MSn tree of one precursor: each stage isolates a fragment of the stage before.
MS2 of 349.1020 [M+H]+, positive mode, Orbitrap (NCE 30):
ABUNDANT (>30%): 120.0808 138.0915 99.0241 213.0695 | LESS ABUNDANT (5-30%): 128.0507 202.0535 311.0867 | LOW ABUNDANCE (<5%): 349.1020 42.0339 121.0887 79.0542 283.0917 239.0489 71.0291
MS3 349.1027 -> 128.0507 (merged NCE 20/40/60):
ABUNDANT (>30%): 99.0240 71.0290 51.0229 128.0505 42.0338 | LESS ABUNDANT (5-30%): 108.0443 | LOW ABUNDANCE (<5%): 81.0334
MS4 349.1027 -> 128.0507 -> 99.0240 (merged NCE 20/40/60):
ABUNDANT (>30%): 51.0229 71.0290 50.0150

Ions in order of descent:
C14H19F2N2O4S+ -(C8H12FNO3S)-> C6H7FNO+ -(CH3N)-> C5H4FO+
- MolecularFormula: C14H18F2N2O4S
- Please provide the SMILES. N(C)(C)c1cccc(S(=O)(=O)N2CCC(F)(F)C(C(=O)O)C2)c1
